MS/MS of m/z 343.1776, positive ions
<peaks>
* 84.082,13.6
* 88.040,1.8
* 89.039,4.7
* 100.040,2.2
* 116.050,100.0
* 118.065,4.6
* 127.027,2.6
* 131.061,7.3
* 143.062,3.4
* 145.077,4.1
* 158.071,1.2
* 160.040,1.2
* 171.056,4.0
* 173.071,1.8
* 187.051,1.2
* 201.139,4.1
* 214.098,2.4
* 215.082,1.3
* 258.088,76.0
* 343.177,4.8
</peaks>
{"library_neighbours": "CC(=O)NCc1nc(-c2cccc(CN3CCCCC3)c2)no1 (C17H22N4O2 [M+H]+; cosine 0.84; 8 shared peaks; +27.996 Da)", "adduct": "[M+H]+", "formula": "C18H22N4O3", "fragments": "258.088 C13H12N3O3+, 171.056 C10H7N2O+, 145.077 C9H9N2+, 131.061 C8H7N2+, 118.065 C8H8N+, 116.050 C8H6N+, 89.039 C7H5+, 84.082 C5H10N+", "diagnostic_ions": "84.082 = tetrahydropyridinium (piperidine type)", "rdbe": "10", "smiles": "O=C1OCCN1Cc1nc(-c2cccc(CN3CCCCC3)c2)no1", "name": "3-[(3-{3-[(piperidin-1-yl)methyl]phenyl}-1,2,4-oxadiazol-5-yl)methyl]-1,3-oxazolidin-2-one", "instrument": "Bruker timsTOF Pro 2", "collision_energy": "40 eV", "ccs": "182.0"}
